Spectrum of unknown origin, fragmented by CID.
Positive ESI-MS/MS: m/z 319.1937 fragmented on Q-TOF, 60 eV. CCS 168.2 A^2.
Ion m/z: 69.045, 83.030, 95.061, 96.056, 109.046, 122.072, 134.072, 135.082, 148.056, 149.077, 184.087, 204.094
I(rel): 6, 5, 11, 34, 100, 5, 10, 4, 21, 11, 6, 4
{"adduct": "[M+H]+", "formula": "C17H23FN4O", "groups": "methoxy; secondary amine; benzene ring; aryl fluoride", "smiles": "c1cc(F)ccc1C(C)CNC1CCc2nc(COC)nn2C1"}
